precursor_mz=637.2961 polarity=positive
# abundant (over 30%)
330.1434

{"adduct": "[2M+Na]+", "neutral_mass": "307.1532", "formula": "C15H21N3O4", "fragments": "330.1434 C15H21N3NaO4+", "instrument": "Bruker timsTOF Pro 2", "collision_energy": "40 eV", "ccs": "241.3"}
